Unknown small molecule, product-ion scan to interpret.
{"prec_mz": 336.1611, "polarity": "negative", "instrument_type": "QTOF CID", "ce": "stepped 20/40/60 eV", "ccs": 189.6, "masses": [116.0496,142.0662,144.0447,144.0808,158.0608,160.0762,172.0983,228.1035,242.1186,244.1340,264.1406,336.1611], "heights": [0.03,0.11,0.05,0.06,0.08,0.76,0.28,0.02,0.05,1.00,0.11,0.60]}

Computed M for [M-H]-: 336.1611 + 1.0073 = 337.1684
Within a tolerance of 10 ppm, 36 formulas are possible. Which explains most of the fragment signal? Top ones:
C14H23N7OS -0.3 ppm, 100%
C18H24FNO4 -1.7 ppm, 100%
C21H23NO3 +1.7 ppm, 100%
C15H24N5O2P +4.8 ppm, 100%
Fragments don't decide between C18H24FNO4 and C21H23NO3 here. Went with C18H24FNO4 (-1.7 ppm, RDBE 7).
How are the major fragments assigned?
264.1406 C15H19FNO2-, loss of C3H4O2
244.1340 C15H18NO2-, loss of C3H5FO2
172.0983 C8H14NO3-, loss of C10H9FO
160.0762 C10H10NO-, loss of C8H13FO3
158.0608 C10H8NO-, loss of C8H15FO3
Structure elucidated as CC(Cc1ccccc1F)C(=O)N(CCC(=O)O)CC1CCCO1; its formula is C18H24FNO4.
Mirror-image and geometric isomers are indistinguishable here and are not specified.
